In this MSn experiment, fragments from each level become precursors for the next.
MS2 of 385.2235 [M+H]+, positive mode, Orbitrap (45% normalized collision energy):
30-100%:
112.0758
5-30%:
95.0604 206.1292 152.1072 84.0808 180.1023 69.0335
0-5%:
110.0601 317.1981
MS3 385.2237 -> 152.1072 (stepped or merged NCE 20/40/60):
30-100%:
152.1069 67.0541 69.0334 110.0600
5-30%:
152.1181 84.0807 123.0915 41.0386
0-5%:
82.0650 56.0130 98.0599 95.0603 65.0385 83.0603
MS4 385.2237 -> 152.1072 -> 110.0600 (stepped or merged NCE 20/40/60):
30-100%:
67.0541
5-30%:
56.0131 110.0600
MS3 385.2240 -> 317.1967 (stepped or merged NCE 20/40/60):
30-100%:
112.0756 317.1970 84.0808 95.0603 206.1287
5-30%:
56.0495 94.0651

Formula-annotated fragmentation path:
C21H29N4O3+ -(C12H15N3O2)-> C9H14NO+ -(C3H6)-> C6H8NO+
C21H29N4O3+ -(C4H4O)-> C17H25N4O2+
Q: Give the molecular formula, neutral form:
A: C21H28N4O3
Q: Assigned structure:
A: O=C(Nc1ccccn1)C1CCN(C(=O)C2CCN(C(=O)C3CC3)CC2)CC1
